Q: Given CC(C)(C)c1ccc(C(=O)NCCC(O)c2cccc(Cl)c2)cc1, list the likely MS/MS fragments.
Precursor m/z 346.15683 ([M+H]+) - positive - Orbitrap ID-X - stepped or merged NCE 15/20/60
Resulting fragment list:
328.14607:67[C20H23ClNO+] 190.12253:10[C12H16NO+] 161.09590:100[C11H13O+] 151.03064:24[C9H8Cl+] 146.07228:3 116.06168:21[C9H8+] 115.05388:14[C9H7+]
